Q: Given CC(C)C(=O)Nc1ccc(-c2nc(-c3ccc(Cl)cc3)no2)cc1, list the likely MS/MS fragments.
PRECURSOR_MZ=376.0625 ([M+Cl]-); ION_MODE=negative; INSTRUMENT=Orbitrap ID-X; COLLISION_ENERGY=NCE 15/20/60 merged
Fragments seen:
|MZ|I [%]|Annotation|
|---:|---:|---:|
|41.998|10|CNO-|
|133.040|13||
|151.006|6||
|203.082|10||
|261.054|3|C15H7N3O2-|
|269.035|18||
|340.086|100|C18H15ClN3O2-|
